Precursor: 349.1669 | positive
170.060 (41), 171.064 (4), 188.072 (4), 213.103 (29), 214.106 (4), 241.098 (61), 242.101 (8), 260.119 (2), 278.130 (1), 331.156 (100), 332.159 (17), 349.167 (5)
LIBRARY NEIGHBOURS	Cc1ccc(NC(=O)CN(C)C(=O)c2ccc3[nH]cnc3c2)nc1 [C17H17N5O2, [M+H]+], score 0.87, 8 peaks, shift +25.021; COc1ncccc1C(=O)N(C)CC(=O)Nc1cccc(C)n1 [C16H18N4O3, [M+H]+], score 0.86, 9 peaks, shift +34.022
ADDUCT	[M+H]+
FORMULA	C20H20N4O2
GROUPS	amide; benzene ring; pyridine
NAME	2-[N-methyl-1-(2-methylquinolin-8-yl)formamido]-N-(5-methylpyridin-2-yl)acetamide
SMILES	Cc1ccc(NC(=O)CN(C)C(=O)c2cccc3ccc(C)nc23)nc1
INSTRUMENT	Bruker timsTOF Pro 2
COLLISION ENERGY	20 eV
CCS	183.8
